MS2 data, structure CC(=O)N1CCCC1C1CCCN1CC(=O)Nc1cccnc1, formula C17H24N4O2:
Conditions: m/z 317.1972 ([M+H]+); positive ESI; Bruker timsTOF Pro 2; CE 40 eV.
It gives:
strong (>30%): 107.0609 124.1125 136.1124 164.0823 195.1495
medium (5-30%): 70.0660 79.0551 84.0815 95.0608 110.0968 112.0765 121.0400 153.1391 166.1233
weak (<5%): 96.0812 126.0922
